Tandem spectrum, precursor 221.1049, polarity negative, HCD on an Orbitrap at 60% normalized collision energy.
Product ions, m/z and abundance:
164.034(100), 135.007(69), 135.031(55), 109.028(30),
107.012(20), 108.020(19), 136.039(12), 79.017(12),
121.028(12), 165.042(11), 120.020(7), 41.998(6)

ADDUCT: [M-H]-
NEUTRAL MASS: 222.1117
CANDIDATE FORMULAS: C10H14N4O2 (+2.3 ppm), C7H15FN4O3 (-2.9 ppm), C10H22OS2 (+4.4 ppm)
FORMULA: C10H14N4O2
FRAGMENTS: 165.042 C6H5N4O2-; 164.034 C6H4N4O2-; 136.039 C5H4N4O-; 135.031 C5H3N4O-; 135.007 C5HN3O2-
CLASS: Purines and purine derivatives
GROUPS: imidazole; pyrimidine
SMILES: CC(C)Cn1c(=O)n(C)c(=O)c2[nH]cnc21
NAME: 3-Isobutyl-1-methylxanthine
